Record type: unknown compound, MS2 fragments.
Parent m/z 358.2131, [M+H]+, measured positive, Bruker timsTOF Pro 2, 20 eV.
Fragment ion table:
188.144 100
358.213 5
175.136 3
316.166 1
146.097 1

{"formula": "C20H27N3O3", "groups": "methoxy, aniline nitrogen, benzene ring", "smiles": "COC1(c2nnc(CN3CCCc4cccc(C(C)C)c43)o2)CCOC1", "name": "1-{[5-(3-methoxyoxolan-3-yl)-1,3,4-oxadiazol-2-yl]methyl}-8-(propan-2-yl)-1,2,3,4-tetrahydroquinoline"}
